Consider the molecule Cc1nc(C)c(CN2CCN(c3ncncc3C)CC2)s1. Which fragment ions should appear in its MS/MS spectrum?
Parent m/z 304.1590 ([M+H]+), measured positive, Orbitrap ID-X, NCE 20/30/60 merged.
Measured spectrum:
large (>30%): 126.0370 [C6H8NS+] 179.1291 [C9H15N4+] | medium (5-30%): 85.0105 109.0759 136.0868 [C7H10N3+] 150.1024 [C8H12N3+] 304.1591 [C15H22N5S+] | small (<5%): 44.9793 95.0602 [C5H7N2+] 114.0370 [C5H8NS+]
